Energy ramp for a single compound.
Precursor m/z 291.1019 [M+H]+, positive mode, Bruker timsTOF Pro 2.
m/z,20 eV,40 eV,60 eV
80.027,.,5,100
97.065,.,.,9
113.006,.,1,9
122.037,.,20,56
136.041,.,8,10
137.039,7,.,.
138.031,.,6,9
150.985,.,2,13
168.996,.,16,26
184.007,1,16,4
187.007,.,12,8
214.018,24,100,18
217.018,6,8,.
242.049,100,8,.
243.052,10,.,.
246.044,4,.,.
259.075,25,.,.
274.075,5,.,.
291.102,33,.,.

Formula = C11H18N2O5S
Smiles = COC(=O)c1c(C)oc(C)c1S(=O)(=O)NCCCN
Name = methyl 4-[(3-aminopropyl)sulfamoyl]-2,5-dimethylfuran-3-carboxylate
